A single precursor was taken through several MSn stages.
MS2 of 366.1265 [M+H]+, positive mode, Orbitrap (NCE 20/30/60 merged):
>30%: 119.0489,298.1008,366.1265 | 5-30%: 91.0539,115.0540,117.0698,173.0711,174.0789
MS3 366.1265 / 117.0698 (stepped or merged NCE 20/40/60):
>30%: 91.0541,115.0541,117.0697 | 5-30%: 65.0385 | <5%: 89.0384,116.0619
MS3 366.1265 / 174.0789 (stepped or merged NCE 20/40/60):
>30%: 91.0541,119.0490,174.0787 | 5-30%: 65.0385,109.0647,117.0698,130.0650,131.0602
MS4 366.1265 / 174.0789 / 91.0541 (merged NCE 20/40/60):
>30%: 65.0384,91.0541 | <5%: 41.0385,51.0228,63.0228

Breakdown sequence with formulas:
C20H20N3O2S+, minus C10H10NOS gives C10H10N2O+, minus C3H3N2O gives C7H7+
Q: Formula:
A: C20H19N3O2S
Q: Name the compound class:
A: Benzenoids > Benzene and substituted derivatives > Anilides
Q: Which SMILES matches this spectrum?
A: Cc1ccccc1-c1nnc(CSc2ccc(NC(=O)C3CC3)cc2)o1
Q: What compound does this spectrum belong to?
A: N-[4-({[5-(2-METHYLPHENYL)-1,3,4-OXADIAZOL-2-YL]METHYL}SULFANYL)PHENYL]CYCLOPROPANECARBOXAMIDE
